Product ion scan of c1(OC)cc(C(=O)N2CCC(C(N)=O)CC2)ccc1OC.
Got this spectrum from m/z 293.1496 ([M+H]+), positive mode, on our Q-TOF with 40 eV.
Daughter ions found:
* 77.0392|65 "C6H5+"
* 79.0551|39 "C6H7+"
* 94.0421|53 "C6H6O+"
* 109.0657|61 "C7H9O+"
* 122.0368|99 "C7H6O2+"
* 137.0603|245 "C8H9O2+"
* 165.0556|1000 "C9H9O3+"
CCS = 168.9
